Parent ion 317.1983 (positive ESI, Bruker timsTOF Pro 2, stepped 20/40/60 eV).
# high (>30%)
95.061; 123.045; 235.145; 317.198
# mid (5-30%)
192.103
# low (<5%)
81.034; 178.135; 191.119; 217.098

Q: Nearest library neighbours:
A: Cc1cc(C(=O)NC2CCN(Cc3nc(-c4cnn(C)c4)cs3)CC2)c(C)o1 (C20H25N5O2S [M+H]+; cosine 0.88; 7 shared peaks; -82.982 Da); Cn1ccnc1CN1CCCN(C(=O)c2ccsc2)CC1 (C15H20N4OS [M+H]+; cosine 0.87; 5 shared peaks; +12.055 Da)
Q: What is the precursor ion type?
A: [M+H]+
Q: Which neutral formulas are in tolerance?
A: C17H24N4O2 (+3.5 ppm), C14H28ClF3N2 (+5.4 ppm), C14H28N4O2S (-7.2 ppm), C12H24F4N4O (+7.6 ppm); 19 CHNOPSFCl formulas within 10 ppm
Q: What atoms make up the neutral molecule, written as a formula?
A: C17H24N4O2
Q: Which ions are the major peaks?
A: 235.145 C13H19N2O2+; 217.098 C12H13N2O2+; 192.103 C11H14NO2+; 123.045 C7H7O2+; 95.061 C5H7N2+
Q: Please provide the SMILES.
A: o1c(C)cc(C(=O)NC2CCN(Cc3nccn3C)CC2)c1C
